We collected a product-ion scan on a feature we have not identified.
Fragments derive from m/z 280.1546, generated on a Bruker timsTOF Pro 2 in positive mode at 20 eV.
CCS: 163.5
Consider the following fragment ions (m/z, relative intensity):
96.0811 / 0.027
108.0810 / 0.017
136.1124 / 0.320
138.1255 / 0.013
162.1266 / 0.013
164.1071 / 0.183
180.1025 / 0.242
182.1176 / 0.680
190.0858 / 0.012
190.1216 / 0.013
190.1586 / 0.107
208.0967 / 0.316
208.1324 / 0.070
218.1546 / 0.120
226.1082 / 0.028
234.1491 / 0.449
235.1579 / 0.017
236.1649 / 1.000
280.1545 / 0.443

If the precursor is [M+H-H2O]+, then M = 280.1546 + 17.0033 = 297.1579 Da.
10 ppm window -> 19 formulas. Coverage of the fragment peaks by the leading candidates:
C15H23NO5 +0.9 ppm, 99%
C8H23N7O3S -1.4 ppm, 77%
C9H24N5O4P +4.4 ppm, 95%
The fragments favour C15H23NO5 (+0.9 ppm; RDBE 5).
Candidate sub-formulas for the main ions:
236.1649 C14H22NO2+, loss of carbon dioxide (CO2)
234.1491 C14H20NO2+, loss of formic acid (or H2O + CO) (CH2O2)
208.0967 C11H14NO3+, loss of C4H8O
182.1176 C10H16NO2+, loss of C5H6O2
136.1124 C9H14N+, loss of C6H8O4
Annotation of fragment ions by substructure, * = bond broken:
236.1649 *C1(C2(*)CCCN(C(=O)OCC3CC3)C2)CCC1
234.1491 *C1(C2(*)CCCN(C(=O)OCC3CC3)C2)CCC1
Conclusion: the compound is O=C(OCC1CC1)N1CCCC(O)(C2(C(=O)O)CCC2)C1, formula C15H23NO5.
